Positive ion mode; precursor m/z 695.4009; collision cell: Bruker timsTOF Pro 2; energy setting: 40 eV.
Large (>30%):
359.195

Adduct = [2M+Na]+
Formula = C18H28N2O4
